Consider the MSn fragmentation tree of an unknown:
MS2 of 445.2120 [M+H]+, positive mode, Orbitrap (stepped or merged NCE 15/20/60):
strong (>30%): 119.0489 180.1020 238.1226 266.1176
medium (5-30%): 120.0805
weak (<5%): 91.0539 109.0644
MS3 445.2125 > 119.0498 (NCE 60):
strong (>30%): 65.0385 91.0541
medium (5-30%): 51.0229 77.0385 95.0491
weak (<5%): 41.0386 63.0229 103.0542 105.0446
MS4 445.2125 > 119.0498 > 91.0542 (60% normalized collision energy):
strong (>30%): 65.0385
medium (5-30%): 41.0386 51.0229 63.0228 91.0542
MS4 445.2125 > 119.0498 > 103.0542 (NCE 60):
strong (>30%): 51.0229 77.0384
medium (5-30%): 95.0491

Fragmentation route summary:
C27H29N2O4+ -(C19H22N2O3)-> C8H7O+ -(CO)-> C7H7+
C27H29N2O4+ -(C19H22N2O3)-> C8H7O+ -(O)-> C8H7+
{"formula": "C27H28N2O4", "smiles": "COC(=O)C(Cc1ccccc1)NC(=O)C(Cc1ccccc1)NC(=O)c1ccc(C)cc1"}
